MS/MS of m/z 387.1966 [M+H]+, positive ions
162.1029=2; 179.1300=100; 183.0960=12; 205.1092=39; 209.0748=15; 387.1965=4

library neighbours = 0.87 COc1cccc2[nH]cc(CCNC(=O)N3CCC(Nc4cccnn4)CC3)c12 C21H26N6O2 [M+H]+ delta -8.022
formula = C19H26N6OS
precursor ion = C19H27N6OS+
smiles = CCC1CCc2nc(NC(=O)NC3CCN(c4cccnn4)CC3)sc2C1
name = 3-(6-ethyl-4,5,6,7-tetrahydro-1,3-benzothiazol-2-yl)-1-[1-(pyridazin-3-yl)piperidin-4-yl]urea
instrument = Bruker timsTOF Pro 2
collision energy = 20 eV
ccs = 193.4
